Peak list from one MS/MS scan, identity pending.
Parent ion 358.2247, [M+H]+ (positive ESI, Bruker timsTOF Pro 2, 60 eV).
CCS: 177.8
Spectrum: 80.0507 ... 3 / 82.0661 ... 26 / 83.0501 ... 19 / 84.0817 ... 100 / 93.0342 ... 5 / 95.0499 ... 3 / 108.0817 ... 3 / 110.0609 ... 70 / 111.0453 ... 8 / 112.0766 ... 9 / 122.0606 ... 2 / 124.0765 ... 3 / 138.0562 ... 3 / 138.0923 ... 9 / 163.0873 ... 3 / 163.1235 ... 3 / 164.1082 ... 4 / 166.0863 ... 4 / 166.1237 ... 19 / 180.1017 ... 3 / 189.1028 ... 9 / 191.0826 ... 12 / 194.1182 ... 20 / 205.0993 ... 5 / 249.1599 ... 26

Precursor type [M+H]+; M(neutral) = 358.2247 - 1.0073 = 357.2174 Da.
Of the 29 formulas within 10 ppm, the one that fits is C19H27N5O2 (+2.7 ppm, RDBE 9).
Working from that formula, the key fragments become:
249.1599 C14H21N2O2+, loss of C5H7N3
194.1182 C11H16NO2+, loss of C8H12N4
191.0826 C10H11N2O2+, loss of C9H17N3
110.0609 C6H8NO+, loss of C13H20N4O
84.0817 C5H10N+, loss of C14H18N4O2
83.0501 C5H7O+, loss of C14H21N5O
82.0661 C5H8N+, loss of C14H20N4O2
Which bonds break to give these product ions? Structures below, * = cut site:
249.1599 *CC1CCCN1C(=O)Cc1c(CC)noc1CC
191.0826 *CN(*)C(=O)Cc1c(CC)noc1CC
84.0817 *CC1CCCN1*
82.0661 *CC1CCCN1*
All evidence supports C19H27N5O2 with the connectivity CCc1noc(CC)c1CC(=O)N1CCCC1Cn1cc(C2CC2)nn1.
Isomeric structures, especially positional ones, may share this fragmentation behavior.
